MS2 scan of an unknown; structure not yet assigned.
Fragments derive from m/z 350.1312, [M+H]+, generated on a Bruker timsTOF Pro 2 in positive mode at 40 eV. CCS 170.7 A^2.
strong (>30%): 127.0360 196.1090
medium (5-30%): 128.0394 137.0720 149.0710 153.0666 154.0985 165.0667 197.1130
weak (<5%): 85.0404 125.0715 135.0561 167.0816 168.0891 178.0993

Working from [M+H]+: M = 350.1312 - 1.0073 = 349.1239 Da.
Elemental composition C17H17F2N3O3 (+0.4 ppm, RDBE 10), picked from 78 formulas within 10 ppm.
Explaining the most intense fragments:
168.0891 C8H12N2O2+, loss of C9H6F2NO
167.0816 C8H11N2O2+, loss of C9H7F2NO
149.0710 C8H9N2O+, loss of C9H9F2NO2
127.0360 C7H5F2+, loss of C10H13N3O3
85.0404 C3H5N2O+, loss of C14H13F2NO2
Portions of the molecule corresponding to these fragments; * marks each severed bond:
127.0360 *Cc1cccc(F)c1F
85.0404 *c1nnc(C)o1
So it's Cc1nnc(C23COCC2CN(C(=O)Cc2cccc(F)c2F)C3)o1, which fits C17H17F2N3O3.
